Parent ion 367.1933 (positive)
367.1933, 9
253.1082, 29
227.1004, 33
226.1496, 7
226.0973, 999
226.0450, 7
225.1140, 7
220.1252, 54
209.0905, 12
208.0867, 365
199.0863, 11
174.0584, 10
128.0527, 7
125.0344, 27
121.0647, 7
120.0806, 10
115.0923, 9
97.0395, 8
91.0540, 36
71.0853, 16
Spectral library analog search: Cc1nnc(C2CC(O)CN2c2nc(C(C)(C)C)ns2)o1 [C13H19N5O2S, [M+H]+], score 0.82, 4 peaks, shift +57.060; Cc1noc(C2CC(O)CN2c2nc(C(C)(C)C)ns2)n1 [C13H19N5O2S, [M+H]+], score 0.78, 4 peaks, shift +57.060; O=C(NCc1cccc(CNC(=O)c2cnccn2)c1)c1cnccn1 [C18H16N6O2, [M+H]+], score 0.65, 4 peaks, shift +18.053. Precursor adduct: [M+H-H2O]+. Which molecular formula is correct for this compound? C19H25BN4O4. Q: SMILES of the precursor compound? CC(C)CC(NC(=O)C(Cc1ccccc1)NC(=O)c1cnccn1)B(O)O. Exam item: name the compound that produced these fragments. Bortezomib. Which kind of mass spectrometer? Orbitrap ID-X. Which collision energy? 30% (normalized).
